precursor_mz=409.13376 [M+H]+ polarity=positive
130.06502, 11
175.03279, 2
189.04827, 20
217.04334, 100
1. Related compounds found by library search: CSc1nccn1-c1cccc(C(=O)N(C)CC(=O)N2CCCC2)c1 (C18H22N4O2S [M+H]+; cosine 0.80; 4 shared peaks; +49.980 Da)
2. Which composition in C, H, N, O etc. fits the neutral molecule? C21H20N4O3S
3. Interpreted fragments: 217.04334 C11H9N2OS+; 189.04827 C10H9N2S+
4. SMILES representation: CCOc1ccc(-c2noc(CSc3nccn3-c3ccccc3)n2)cc1OC
5. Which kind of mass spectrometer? Orbitrap ID-X
6. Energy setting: 30% (normalized)
